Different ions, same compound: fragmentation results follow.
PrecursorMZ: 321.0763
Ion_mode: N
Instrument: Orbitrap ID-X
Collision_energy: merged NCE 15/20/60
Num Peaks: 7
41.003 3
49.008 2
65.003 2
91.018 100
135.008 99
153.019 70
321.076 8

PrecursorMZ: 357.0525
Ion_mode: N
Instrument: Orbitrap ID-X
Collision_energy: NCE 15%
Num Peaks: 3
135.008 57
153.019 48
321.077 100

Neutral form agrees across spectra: 322.0836 from 321.0763 as [M-H]-; 322.0831 from 357.0525 as [M+Cl]-.
From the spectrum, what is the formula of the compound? C19H14O5. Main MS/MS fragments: from the [M+Cl]- precursor, 321.077 C19H13O5-, 153.019 C7H5O4-, 135.008 C7H3O3-. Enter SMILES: O=C(COC(=O)c1ccc(O)cc1O)c1ccc2ccccc2c1.
